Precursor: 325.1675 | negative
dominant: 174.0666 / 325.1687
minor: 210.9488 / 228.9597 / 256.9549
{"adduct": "[M-H]-", "formula": "C18H22N4O2", "fragments": "174.0666 C9H8N3O-", "instrument": "Orbitrap ID-X", "collision_energy": "NCE 20%"}
